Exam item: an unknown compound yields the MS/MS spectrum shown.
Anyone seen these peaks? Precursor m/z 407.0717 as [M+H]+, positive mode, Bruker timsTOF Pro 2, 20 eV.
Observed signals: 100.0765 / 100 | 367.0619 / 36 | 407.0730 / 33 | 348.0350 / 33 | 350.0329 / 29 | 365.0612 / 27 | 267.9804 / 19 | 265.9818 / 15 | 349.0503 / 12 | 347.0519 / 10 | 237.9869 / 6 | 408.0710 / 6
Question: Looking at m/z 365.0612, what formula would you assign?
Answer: C15H18BrN4O2+
Question: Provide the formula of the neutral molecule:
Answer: C17H19BrN4O3
Question: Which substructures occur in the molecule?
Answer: amide, lactam, benzene ring, aryl bromide
Question: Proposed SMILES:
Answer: CC(=O)NC(C)(C)c1noc(C2CCN(c3ccccc3Br)C2=O)n1
